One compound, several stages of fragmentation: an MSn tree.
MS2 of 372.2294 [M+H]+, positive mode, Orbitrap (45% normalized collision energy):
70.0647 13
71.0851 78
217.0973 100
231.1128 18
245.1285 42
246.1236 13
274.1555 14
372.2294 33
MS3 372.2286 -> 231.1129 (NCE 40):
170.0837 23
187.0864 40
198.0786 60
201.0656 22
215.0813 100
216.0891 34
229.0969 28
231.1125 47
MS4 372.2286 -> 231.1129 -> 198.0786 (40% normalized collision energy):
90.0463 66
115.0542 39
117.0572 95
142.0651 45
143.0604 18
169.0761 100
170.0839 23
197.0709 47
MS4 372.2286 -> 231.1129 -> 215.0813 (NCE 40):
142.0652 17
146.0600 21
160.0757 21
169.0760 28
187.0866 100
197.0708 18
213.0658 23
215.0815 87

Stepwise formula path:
C21H30N3O3+ -(C8H15NO)-> C13H15N2O2+ -(CH5O)-> C12H10N2O+
C21H30N3O3+ -(C8H15NO)-> C13H15N2O2+ -(CH4)-> C12H11N2O2+
formula	C21H29N3O3
name	1-[2-(3,4-DIMETHOXYPHENYL)-4H,5H,6H,7H,8H-PYRAZOLO[1,5-A][1,4]DIAZEPIN-5-YL]-2-ETHYLBUTAN-1-ONE
smiles	CCC(CC)C(=O)N1CCCn2nc(-c3ccc(OC)c(OC)c3)cc2C1
